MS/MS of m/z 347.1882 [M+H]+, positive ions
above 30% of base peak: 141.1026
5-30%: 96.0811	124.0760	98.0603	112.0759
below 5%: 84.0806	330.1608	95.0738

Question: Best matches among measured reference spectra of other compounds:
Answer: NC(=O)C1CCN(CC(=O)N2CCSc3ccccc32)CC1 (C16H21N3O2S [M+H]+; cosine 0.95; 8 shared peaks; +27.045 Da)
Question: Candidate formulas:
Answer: C18H23FN4O2 (+1.2 ppm), C12H25F3N4O4 (-5.4 ppm), C12H28ClFN4O4 (+7.5 ppm), C9H27ClN8O4 (-10.0 ppm); 44 CHNOPSFCl formulas within 10 ppm
Question: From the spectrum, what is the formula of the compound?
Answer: C18H23FN4O2
Question: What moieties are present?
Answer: amide, tertiary amine, nitrile, benzene ring, piperidine, aryl fluoride
Question: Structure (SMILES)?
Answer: CCN(Cc1ccc(C#N)cc1F)C(=O)CN1CCC(C(N)=O)CC1
Question: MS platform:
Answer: Bruker timsTOF Pro 2
Question: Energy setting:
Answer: 40 eV
Question: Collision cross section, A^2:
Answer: 189.2
